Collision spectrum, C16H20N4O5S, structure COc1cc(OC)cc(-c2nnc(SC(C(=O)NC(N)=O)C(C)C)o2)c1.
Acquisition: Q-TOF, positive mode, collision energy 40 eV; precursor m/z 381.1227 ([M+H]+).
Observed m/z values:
            mz    Intensity %
-----------------------------
        83.049             20
       122.037             18
       137.061             59
       163.064             68
       164.071             21
       165.055             72
       179.082             28
       204.089             22
       205.062             36
       219.113            100
       239.045              8
       239.050              8
       261.123             79
       293.094             18
